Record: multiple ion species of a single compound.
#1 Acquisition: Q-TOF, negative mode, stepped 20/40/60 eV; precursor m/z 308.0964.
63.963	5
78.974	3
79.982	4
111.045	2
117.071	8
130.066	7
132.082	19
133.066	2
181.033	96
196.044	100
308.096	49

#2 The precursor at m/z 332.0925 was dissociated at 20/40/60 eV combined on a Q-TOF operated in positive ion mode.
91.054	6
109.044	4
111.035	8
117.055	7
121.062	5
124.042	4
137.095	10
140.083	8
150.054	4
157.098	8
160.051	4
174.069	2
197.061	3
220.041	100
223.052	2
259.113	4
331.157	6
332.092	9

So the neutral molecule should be 309.1037 from 308.0964 as [M-H]-, 309.1033 from 332.0925 as [M+Na]+.
Best-fit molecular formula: C15H19NO4S. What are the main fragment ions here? from the [M+Na]+ precursor, 220.041 C9H11NNaO2S+; 121.062 C6H10NaO+; 91.054 C7H7+. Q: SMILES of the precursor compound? CC(NS(=O)(=O)c1ccc2c(c1)CCC2)(C(=O)O)C1CC1.
